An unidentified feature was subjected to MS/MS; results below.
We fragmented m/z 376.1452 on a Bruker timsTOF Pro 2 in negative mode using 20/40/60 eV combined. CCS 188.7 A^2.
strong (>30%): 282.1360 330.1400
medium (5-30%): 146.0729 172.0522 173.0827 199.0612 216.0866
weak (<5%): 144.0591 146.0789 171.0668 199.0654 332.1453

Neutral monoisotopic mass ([M+HCOO]-): 376.1452 - 44.9982 = 331.1470 Da
Of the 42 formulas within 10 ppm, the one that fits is C16H21N5OS (+1.0 ppm, RDBE 9).
Observed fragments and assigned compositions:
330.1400 C16H20N5OS-, loss of formic acid from the adduct (CH2O2)
282.1360 C15H16N5O-, loss of C2H6O2S
199.0612 C10H7N4O-, loss of C7H15NO2S
173.0827 C9H9N4-, loss of C8H13NO3S
171.0668 C9H7N4-, loss of C8H15NO3S
146.0729 C8H8N3-, loss of C9H14N2O3S
Fragment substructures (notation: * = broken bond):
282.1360 *C1CCCC1NC(=O)NCc1cccc(-n2cncn2)c1
199.0612 *C(=O)NCc1cccc(-n2cncn2)c1
173.0827 *NCc1cccc(-n2cncn2)c1
171.0668 *NCc1cccc(-n2cncn2)c1
Candidate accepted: c1cc(CNC(=O)NC2CCCC2SC)cc(-n2cncn2)c1, C16H21N5OS.
